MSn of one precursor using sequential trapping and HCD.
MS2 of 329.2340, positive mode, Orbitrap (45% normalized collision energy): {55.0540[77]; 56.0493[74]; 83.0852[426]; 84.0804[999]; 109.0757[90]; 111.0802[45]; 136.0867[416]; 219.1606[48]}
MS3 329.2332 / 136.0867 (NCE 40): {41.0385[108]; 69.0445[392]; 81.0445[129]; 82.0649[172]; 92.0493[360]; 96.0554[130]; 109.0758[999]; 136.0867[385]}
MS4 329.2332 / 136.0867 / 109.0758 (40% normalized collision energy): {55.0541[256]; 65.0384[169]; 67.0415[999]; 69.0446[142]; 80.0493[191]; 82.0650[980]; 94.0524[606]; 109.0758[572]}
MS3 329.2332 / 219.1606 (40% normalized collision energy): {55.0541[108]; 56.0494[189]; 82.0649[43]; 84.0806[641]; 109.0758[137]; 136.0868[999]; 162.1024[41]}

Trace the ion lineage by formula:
C19H29N4O+, minus C12H19NO gives C7H10N3+, minus CHN gives C6H9N2+
C19H29N4O+, minus C7H10O gives C12H19N4+
ADDUCT: [M+H]+
FORMULA: C19H28N4O
SMILES: O=C(C1CCCCC1)N1CCC(N(c2ccncn2)C2CC2)CC1
